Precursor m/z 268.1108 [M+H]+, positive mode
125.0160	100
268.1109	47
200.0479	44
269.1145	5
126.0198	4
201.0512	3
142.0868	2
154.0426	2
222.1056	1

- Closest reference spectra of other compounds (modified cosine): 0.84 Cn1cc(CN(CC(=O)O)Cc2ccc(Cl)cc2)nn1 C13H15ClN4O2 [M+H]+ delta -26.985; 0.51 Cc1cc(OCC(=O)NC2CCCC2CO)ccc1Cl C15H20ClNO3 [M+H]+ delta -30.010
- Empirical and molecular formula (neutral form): C14H18ClNO2
- Fragmentation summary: 200.0479 C9H11ClNO2+, 125.0160 C7H6Cl+
- Proposed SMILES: O=C(O)CN(Cc1ccccc1Cl)C1CCCC1
- Instrument: Bruker timsTOF Pro 2
- Collision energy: 20 eV
- CCS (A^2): 155.3
